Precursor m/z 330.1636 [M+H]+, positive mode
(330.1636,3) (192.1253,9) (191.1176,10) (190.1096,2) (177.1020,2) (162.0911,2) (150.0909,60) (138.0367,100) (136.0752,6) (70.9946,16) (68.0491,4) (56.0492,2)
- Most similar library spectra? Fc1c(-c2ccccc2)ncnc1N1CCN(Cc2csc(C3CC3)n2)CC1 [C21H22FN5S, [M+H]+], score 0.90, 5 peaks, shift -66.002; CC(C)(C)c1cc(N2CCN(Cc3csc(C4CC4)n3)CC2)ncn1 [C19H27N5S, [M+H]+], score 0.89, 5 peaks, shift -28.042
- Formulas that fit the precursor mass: C18H23N3OS (+0.4 ppm), C10H19N9O4 (+1.0 ppm), C8H21F2N9OS (+1.6 ppm), C15H21F6N (-4.5 ppm), C16H28NO2PS (-4.6 ppm); 18 CHNOPSFCl formulas within 5 ppm
- Based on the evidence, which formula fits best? C18H23N3OS
- Peak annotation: 191.1176 C11H15N2O+, 150.0909 C9H12NO+, 138.0367 C7H8NS+
- Best-matching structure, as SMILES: c1sc(C2CC2)nc1CN1CCN(c2cccc(OC)c2)CC1
- Instrument: Orbitrap ID-X
- Collision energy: NCE 45%
